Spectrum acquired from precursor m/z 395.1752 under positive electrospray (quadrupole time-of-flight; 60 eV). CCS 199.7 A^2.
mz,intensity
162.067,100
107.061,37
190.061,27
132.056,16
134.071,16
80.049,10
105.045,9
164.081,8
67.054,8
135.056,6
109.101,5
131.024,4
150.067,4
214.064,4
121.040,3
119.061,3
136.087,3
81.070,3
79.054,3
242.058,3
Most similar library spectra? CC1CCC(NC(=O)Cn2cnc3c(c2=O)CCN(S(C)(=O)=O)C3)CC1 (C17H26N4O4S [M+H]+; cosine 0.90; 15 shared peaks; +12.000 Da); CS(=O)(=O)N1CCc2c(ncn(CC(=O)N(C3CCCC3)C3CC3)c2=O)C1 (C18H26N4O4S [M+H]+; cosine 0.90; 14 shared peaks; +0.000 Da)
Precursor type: [M+H]+
If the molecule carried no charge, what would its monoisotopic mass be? 394.1675
Deduce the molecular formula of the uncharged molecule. C18H26N4O4S
Which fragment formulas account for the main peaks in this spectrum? 190.061 C9H8N3O2+, 164.081 C8H10N3O+, 162.067 C8H8N3O+, 134.071 C7H8N3+, 132.056 C7H6N3+, 107.061 C6H7N2+, 105.045 C6H5N2+, 80.049 C5H6N+
What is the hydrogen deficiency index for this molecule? 8
Anyone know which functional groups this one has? amide, sulfonamide, pyrimidine
Assigned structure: CS(=O)(=O)N1CCc2c(ncn(CC(=O)NCCC3=CCCCC3)c2=O)C1
